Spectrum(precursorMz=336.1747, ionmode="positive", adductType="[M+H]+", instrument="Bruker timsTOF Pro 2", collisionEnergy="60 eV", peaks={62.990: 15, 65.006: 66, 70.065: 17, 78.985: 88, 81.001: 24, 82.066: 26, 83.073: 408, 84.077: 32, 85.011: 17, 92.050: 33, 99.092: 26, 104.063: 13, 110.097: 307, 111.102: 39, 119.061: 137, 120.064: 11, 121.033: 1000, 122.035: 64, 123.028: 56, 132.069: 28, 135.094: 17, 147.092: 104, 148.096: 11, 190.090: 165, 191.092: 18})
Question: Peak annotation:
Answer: 190.090 C8H16NO2S+, 121.033 C4H9O2S+, 119.061 C7H7N2+, 110.097 C7H12N+, 83.073 C5H9N+
Question: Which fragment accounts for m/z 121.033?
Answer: C4H9O2S+
Question: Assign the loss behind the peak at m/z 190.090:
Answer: C9H10N2
Question: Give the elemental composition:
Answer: C17H25N3O2S
Question: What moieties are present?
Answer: tertiary amine; benzene ring; pyrrolidine; imidazole
Question: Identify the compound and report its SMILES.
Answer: CCn1c(C2CCCN2CCCS(C)(=O)=O)nc2ccccc21
